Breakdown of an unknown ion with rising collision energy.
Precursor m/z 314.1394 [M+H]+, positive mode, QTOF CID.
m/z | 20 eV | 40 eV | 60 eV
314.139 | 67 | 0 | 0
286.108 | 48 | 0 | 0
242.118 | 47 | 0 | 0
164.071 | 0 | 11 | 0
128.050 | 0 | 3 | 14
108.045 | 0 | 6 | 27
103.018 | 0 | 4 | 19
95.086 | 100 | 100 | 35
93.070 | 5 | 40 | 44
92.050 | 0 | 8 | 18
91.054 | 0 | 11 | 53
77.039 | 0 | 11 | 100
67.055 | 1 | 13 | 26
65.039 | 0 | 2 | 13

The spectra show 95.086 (C7H11+) as the strongest signal at low energy, with 77.039 (C6H5+) taking its place at high energy.
Question: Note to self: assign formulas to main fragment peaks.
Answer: 286.108 C16H16NO4+; 242.118 C15H16NO2+; 164.071 C9H10NO2+; 128.050 C9H6N+; 108.045 C6H6NO+; 103.018 C7H3O+; 95.086 C7H11+; 93.070 C7H9+
Question: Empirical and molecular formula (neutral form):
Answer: C18H19NO4
Question: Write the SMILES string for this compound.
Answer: CCOC(=O)c1ccc(N2C(=O)C3CC=C(C)CC3C2=O)cc1
